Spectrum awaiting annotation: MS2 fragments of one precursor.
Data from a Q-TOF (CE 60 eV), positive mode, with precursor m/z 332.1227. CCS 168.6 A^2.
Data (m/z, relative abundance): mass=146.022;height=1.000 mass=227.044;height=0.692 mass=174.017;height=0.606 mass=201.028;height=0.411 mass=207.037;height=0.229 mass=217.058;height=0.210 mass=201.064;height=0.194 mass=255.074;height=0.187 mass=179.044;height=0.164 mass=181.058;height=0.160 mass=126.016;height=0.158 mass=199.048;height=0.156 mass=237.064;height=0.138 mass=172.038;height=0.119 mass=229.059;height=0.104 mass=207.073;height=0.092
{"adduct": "[M+H]+", "formula": "C14H16F3N3O3", "groups": "ester; amide; methoxy; aniline nitrogen; pyridine; piperidine; trifluoromethyl", "smiles": "COC(=O)c1ccc(C(F)(F)F)nc1N1CCCC(C(N)=O)C1", "name": "methyl 2-(3-carbamoylpiperidin-1-yl)-6-(trifluoromethyl)pyridine-3-carboxylate"}
